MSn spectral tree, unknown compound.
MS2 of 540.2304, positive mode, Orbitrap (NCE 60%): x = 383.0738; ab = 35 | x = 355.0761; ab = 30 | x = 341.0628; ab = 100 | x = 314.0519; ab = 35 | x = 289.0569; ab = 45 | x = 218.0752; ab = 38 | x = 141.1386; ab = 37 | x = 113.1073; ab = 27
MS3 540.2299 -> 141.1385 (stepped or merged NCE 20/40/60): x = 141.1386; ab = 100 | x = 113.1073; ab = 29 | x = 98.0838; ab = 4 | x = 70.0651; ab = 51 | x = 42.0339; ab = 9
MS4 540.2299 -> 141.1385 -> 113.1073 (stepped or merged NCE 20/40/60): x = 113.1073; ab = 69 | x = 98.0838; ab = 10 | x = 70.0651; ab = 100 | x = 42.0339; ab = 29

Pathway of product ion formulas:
C27H35ClN7OS+ -(C19H18ClN5OS)-> C8H17N2+ -(C2H4)-> C6H13N2+
Q: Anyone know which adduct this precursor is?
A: [M+H]+
Q: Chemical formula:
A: C27H34ClN7OS
Q: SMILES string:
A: Cc1sc2c(c1C)C(c1ccc(Cl)cc1)=NC(CC(=O)NCCCN1CCN(C)CC1)c1nnc(C)n1-2
Q: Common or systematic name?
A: JQ-35, (S)-
